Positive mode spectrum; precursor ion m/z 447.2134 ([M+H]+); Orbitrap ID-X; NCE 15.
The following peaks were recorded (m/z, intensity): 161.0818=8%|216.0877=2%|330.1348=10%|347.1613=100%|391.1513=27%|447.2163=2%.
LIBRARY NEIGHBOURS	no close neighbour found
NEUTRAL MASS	446.2066
CANDIDATE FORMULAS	C24H26N6O3 (-1.2 ppm), C19H26F4N6O2 (+1.8 ppm), C17H37ClFN4O2PS (+3.1 ppm); 86 CHNOPSFCl formulas within 5 ppm
FORMULA	C24H26N6O3
NEUTRAL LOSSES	C4H8 (butene) to 391.1513; C5H8O2 (a Boc group, as isobutene + CO2) to 347.1613
SMILES	CC(C)(C)OC(=O)NC(Cc1c[nH]c2ccccc12)C(=O)NNc1ncnc2ccccc12
